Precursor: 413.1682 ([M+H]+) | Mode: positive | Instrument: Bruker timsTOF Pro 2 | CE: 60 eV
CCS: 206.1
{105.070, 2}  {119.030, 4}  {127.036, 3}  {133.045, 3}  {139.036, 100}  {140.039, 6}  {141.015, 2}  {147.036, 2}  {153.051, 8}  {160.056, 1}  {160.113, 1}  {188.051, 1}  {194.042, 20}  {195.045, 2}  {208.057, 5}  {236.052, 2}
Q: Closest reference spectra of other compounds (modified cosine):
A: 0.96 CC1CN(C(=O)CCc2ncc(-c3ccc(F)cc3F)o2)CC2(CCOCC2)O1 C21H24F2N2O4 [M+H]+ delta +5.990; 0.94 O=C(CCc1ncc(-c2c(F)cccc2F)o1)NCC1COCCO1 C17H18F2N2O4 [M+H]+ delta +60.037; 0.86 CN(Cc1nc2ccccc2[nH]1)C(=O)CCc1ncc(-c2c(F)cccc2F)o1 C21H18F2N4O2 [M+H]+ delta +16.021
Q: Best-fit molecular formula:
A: C23H22F2N2O3
Q: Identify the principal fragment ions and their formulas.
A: 208.057 C11H8F2NO+, 194.042 C10H6F2NO+
Q: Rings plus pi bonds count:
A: 13
Q: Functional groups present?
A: amide; benzene ring; morpholine; aryl fluoride
Q: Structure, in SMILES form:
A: CC1CN(C(=O)CCc2ncc(-c3c(F)cccc3F)o2)CC(c2ccccc2)O1
